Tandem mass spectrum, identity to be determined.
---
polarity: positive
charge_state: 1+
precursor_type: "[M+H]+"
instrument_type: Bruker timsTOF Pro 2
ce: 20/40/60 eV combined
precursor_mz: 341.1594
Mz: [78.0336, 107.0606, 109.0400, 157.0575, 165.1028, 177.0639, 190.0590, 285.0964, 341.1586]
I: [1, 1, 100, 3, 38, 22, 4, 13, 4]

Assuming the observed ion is [M+H]+, M is 341.1594 - 1.0073 = 340.1521 Da.
Accurate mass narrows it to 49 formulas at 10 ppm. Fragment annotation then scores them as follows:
C13H20F4N4O2 -0.3 ppm, 93%
C16H19F3N4O +3.0 ppm, 100%
C14H16N10O +3.7 ppm, 98%
C13H23F3N4OS -6.9 ppm, 93%
C16H19F3N4O is favoured by the fragmentation data (+3.0 ppm; RDBE 8).
Fragment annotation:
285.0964 C12H12F3N4O+, loss of butene (C4H8)
190.0590 C7H7F3N3+, loss of C9H13NO
177.0639 C7H8F3N2+, loss of C9H12N2O
165.1028 C9H13N2O+, loss of C7H7F3N2
157.0575 C7H7F2N2+, loss of C9H13FN2O
109.0400 C5H5N2O+, loss of C11H15F3N2
Fragment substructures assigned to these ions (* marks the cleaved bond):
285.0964 *n1nc(C(=O)N(CC(F)(F)F)c2ccccn2)cc1C
177.0639 *N(CC(F)(F)F)c1ccccn1
165.1028 *C(=O)c1cc(C)n(C(C)(C)C)n1
109.0400 *C(=O)c1cc(C)n(*)n1
The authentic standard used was 1-tert-butyl-5-methyl-N-(pyridin-2-yl)-N-(2,2,2-trifluoroethyl)-1H-pyrazole-3-carboxamide, C16H19F3N4O, SMILES Cc1cc(C(=O)N(CC(F)(F)F)c2ccccn2)nn1C(C)(C)C.
